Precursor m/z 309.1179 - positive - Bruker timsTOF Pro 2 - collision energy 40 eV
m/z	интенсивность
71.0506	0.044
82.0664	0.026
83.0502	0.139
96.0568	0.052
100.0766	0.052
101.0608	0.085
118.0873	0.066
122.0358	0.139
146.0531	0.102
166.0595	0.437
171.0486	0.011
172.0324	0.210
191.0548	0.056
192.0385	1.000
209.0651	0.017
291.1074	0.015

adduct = [M+H]+
formula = C11H15F3N4O3
smiles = O=C(Nc1ccn(CC(F)(F)F)n1)NC1(CO)CCOC1
